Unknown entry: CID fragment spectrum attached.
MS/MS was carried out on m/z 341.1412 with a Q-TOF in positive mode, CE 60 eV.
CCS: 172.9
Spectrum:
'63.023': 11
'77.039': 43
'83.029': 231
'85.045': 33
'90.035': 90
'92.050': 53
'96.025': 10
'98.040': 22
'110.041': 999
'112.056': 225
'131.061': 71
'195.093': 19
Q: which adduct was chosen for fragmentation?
[M+H]+
Formula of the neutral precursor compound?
C18H17FN4O2
In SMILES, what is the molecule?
Fc1cncc(CN2CCOCC2c2nc(-c3ccccc3)no2)c1
